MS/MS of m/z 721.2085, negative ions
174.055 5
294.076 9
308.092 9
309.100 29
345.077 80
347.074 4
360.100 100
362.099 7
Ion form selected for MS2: [2M-H]-
From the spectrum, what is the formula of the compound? C19H20ClNO4
Give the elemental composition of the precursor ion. C38H39Cl2N2O8-
Fragmentation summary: 360.100 C19H19ClNO4-, 308.092 C18H14NO4-, 294.076 C17H12NO4-
Groups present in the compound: amide, phenol, methoxy, benzene ring, aryl chloride
Structure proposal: COc1cc2c(cc1OC)CCN(C(=O)c1cc(O)ccc1Cl)CC2
Name: 4-chloro-3-(7,8-dimethoxy-2,3,4,5-tetrahydro-1H-3-benzazepine-3-carbonyl)phenol
Instrument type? Bruker timsTOF Pro 2
Energy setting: 60 eV
Collision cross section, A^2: 258.8
